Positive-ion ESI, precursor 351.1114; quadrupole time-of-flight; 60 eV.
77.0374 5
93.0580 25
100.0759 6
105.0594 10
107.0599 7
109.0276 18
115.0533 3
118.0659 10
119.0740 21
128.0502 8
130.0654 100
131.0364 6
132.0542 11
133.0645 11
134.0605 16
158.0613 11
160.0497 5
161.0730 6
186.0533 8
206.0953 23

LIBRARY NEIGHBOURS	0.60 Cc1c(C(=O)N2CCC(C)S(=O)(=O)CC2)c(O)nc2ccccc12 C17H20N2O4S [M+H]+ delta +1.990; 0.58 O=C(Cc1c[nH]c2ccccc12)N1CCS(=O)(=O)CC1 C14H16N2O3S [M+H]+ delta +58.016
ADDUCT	[M+Na]+
FORMULA	C18H17FN2O3
FRAGMENTS	134.0605 C8H8NO+, 132.0542 C7H9NaO+, 130.0654 C9H8N+
SMILES	Cc1ccc2c(c1)OCCN2C(=O)CNC(=O)c1cccc(F)c1
